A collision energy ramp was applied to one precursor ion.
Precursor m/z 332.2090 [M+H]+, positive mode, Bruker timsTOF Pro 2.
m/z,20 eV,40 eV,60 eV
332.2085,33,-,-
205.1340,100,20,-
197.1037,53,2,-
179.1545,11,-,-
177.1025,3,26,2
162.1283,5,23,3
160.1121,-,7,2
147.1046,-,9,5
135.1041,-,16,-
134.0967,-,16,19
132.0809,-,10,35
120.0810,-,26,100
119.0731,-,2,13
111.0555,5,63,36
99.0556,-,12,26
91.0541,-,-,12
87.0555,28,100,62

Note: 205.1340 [C12H17N2O+] is the top peak at low CE, replaced by 120.0810 [C8H10N+] once the energy is high.
{"fragments": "205.1340 C12H17N2O+; 197.1037 C8H13N4O2+; 179.1545 C11H19N2+; 177.1025 C10H13N2O+; 162.1283 C11H16N+; 135.1041 C9H13N+; 134.0967 C9H12N+; 132.0809 C9H10N+", "formula": "C17H25N5O2", "smiles": "CCN(CCNC(=O)NCCc1nc(C)no1)c1cccc(C)c1", "name": "1-{2-[ethyl(3-methylphenyl)amino]ethyl}-3-[2-(3-methyl-1,2,4-oxadiazol-5-yl)ethyl]urea"}
